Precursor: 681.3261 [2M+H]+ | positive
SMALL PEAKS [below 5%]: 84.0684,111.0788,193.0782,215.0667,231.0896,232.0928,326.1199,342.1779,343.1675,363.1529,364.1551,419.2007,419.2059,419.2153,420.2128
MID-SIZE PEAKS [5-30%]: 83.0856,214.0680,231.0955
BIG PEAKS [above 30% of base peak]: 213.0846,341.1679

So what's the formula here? C17H22F2N2O3
Annotated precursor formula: C34H45F4N4O6+
Annotation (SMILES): O=C(COc1cc(F)ccc1F)NCCNC(=O)C1CCCCC1
Which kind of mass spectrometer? Bruker timsTOF Pro 2
Collision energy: 20/40/60 eV combined
CCS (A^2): 277.1
